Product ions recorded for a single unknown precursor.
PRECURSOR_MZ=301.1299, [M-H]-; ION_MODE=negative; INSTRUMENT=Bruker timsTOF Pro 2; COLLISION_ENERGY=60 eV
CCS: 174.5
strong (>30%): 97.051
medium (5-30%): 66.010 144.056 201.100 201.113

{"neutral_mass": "302.1379", "formula": "C15H18N4O3", "rdbe": "9", "groups": "carboxylic acid; amide; benzene ring", "name": "2-[3-(3-methyl-3-phenylbutanamido)-1H-1,2,4-triazol-1-yl]acetic acid", "smiles": "c1ccc(C(C)(C)CC(=O)Nc2ncn(CC(=O)O)n2)cc1"}
